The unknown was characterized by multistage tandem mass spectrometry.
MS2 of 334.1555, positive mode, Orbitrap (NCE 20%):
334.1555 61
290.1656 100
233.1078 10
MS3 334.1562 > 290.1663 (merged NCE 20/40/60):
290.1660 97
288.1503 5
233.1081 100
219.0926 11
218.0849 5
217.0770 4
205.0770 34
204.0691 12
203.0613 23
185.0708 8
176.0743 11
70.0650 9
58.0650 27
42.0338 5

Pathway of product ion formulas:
C17H21FN3O3+ -(CO2)-> C16H21FN3O+
1. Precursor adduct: [M+H]+
2. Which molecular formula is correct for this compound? C17H20FN3O3
3. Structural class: Organoheterocyclic compounds > Quinolines and derivatives > Quinoline carboxylic acids
4. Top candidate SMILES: CCn1cc(C(=O)O)c(=O)c2cc(F)c(N3CCN(C)CC3)cc21
5. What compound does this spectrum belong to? Pefloxacin
